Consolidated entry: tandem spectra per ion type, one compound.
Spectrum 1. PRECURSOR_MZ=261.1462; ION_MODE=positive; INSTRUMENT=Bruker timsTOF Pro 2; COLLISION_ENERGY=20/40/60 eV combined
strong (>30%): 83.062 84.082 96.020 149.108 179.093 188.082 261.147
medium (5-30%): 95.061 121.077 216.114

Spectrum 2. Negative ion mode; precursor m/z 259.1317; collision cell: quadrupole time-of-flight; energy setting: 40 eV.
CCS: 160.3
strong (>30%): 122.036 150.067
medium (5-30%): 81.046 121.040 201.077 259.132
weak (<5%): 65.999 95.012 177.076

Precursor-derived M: 260.1389 from 261.1462 as [M+H]+, 260.1390 from 259.1317 as [M-H]-.
Which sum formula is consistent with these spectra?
C12H16N6O
Annotated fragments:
from the [M+H]+ precursor, 179.093 C8H11N4O+, 149.108 C9H13N2+, 96.020 C3H2N3O+, 84.082 C5H10N+, 83.062 C4H7N2+
Elucidated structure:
Cn1nccc1C1CCCCN1C(=O)c1c[nH]nn1
